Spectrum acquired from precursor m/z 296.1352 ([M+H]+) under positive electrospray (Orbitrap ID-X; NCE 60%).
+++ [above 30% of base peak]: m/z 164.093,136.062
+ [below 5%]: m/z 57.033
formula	C12H17N5O4
precursor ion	C12H18N5O4+
smiles	CCNc1ncnc2c1ncn2C1OC(CO)C(O)C1O
name	n6-ethyladenosine
